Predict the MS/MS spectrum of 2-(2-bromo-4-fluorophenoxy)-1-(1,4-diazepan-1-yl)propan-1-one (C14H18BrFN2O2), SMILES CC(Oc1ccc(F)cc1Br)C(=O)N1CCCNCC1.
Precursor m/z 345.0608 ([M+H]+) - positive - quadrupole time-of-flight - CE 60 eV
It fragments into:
1) 68.052 = 12
2) 82.065 = 100
3) 84.036 = 15
4) 98.060 = 12
5) 98.083 = 25
6) 99.092 = 26
7) 101.078 = 10
8) 110.053 = 23
9) 119.051 = 12
10) 138.047 = 74
11) 172.942 = 17
12) 173.946 = 15
